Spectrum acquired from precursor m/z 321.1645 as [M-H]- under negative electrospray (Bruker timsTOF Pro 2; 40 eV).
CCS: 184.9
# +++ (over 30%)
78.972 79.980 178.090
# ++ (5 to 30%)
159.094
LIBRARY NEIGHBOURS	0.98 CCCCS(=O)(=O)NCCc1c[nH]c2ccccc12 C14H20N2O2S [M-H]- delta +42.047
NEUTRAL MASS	322.1715
CANDIDATE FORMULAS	C17H23F5 (-0.7 ppm), C17H26N2O2S (+0.9 ppm), C12H27ClN6S (+3.5 ppm), C14H24F6O (-4.2 ppm), C13H22N8S (+9.2 ppm); 28 CHNOPSFCl formulas within 10 ppm
FORMULA	C17H26N2O2S
FRAGMENTS	178.090 C7H16NO2S-; 159.094 C10H11N2-; 79.980 H2NO2S-; 78.972 HNO2S-
SMILES	CCCC(CCC)S(=O)(=O)NCCc1c[nH]c2ccccc12
NAME	N-[2-(1H-indol-3-yl)ethyl]heptane-4-sulfonamide
